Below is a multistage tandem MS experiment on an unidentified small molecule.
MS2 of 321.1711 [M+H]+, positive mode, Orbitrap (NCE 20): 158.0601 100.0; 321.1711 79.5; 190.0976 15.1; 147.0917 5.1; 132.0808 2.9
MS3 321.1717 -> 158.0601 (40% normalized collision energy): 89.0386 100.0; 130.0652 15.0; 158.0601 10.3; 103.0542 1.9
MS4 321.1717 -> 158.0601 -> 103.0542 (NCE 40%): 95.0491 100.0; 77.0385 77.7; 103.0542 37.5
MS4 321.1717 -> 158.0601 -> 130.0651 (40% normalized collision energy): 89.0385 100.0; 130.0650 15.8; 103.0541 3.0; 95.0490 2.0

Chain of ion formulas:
C19H21N4O+ -(C9H13N3)-> C10H8NO+ -(C2HNO)-> C8H7+
C19H21N4O+ -(C9H13N3)-> C10H8NO+ -(CO)-> C9H8N+
FORMULA	C19H20N4O
SMILES	Cn1c(C(=O)NC2CCN(c3ccccn3)C2)cc2ccccc21
